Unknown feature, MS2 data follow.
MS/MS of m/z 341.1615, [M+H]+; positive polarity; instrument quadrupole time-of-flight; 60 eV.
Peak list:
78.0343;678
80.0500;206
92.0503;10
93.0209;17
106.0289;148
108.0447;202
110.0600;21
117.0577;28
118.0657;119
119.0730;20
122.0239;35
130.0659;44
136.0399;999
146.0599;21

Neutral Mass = 340.1535
Precursor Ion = C18H21N4O3+
Fragments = 136.0399 C7H6NO2+, 80.0500 C5H6N+, 78.0343 C5H4N+
Formula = C18H20N4O3
Rdbe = 11
Groups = amide, lactam, methoxy, pyridine
Smiles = C1(=O)CC(CNC(=O)c2cccnc2OC)C(c2cccnc2)N1C
